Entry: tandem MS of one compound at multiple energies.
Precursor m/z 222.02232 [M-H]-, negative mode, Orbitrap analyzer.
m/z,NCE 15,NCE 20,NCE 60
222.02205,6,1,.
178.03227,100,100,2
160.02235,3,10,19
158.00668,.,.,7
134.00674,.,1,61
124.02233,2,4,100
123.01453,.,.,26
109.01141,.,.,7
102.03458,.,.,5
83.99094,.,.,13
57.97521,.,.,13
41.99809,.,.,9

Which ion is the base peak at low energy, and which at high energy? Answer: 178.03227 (C9H8NOS-) and 124.02233 (C6H6NS-), respectively.
1. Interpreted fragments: 178.03227 C9H8NOS-, 160.02235 C9H6NS-, 134.00674 C7H4NS-, 124.02233 C6H6NS-, 123.01453 C6H5NS-, 83.99094 C3H2NS-, 57.97521 CNS-
2. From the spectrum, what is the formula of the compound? C10H9NO3S
3. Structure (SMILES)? O=C(O)CC1Sc2ccccc2NC1=O
